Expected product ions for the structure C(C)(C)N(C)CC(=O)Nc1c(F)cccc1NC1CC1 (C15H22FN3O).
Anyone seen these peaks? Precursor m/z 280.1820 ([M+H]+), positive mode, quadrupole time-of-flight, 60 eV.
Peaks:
strong (>30%): 86.0968 125.0509 137.0515
medium (5-30%): 83.0292 98.0400 110.0390 111.0449 111.0490 117.0421 117.0461 124.0562 126.0604 135.0459 149.0517 168.0671 174.0596
weak (<5%): 77.0389 90.0347 148.0576 163.0667
Ion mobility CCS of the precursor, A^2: 166.0
